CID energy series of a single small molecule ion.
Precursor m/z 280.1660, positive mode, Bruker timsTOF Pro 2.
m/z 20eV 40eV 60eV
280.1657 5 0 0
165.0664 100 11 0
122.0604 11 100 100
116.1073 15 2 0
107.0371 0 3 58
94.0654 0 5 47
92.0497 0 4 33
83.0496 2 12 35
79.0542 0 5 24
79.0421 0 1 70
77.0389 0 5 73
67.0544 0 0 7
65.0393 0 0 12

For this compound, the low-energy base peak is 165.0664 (C8H9N2O2+) and the high-energy base peak is 122.0604 (C7H8NO+).
{"adduct": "[M+H]+", "fragments": "165.0664 C8H9N2O2+, 122.0604 C7H8NO+, 116.1073 C6H14NO+, 107.0371 C6H5NO+, 94.0654 C6H8N+, 92.0497 C6H6N+, 83.0496 C5H7O+, 79.0542 C6H7+", "formula": "C14H21N3O3", "smiles": "COc1cccc(CNC(=O)N(C)CC2CCOC2)n1", "name": "1-[(6-methoxypyridin-2-yl)methyl]-3-methyl-3-[(oxolan-3-yl)methyl]urea"}
